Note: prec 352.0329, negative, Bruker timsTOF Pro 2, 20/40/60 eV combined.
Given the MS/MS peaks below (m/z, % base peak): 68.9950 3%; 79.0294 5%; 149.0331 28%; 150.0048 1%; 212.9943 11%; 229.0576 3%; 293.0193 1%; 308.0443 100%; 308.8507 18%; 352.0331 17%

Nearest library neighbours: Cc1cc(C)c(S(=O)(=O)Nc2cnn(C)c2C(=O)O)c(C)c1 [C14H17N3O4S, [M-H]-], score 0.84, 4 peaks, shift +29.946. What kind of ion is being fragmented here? [M-H]-. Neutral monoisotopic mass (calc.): 353.0406. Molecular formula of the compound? C10H10F3N5O4S. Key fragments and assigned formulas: 308.0443 C9H9F3N5O2S-, 149.0331 C5H4F3N2-, 79.0294 C4H3N2-. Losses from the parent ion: CO2 (carbon dioxide) to 308.0443. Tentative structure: Cn1nc(C(F)(F)F)cc1S(=O)(=O)Nc1cnn(C)c1C(=O)O.
